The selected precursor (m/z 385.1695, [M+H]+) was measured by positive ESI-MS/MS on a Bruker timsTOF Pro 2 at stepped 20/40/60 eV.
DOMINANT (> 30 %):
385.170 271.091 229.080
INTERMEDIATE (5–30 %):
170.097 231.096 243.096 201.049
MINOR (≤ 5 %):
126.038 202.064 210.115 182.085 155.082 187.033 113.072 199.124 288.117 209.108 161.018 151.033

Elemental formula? C20H24N4O2S
Please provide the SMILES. O=C(CSc1nc2c(n1-c1ccccc1)CCCC2)NC1CCCNC1=O
What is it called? N-(2-oxopiperidin-3-yl)-2-[(1-phenyl-4,5,6,7-tetrahydro-1H-1,3-benzodiazol-2-yl)sulfanyl]acetamide
